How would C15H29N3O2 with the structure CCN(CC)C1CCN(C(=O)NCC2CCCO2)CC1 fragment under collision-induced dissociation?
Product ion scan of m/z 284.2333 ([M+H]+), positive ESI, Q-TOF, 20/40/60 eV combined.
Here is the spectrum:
big peaks [30-100%]: 84.081 [C5H10N+]	284.234 [C15H30N3O2+] | mid-size peaks [5-30%]: 112.112 [C7H14N+]	155.118 [C8H15N2O+]	183.150 [C10H19N2O+]	211.145 [C11H19N2O2+] | small peaks [0-5%]: 110.060 [C6H8NO+]	157.170 [C9H21N2+]
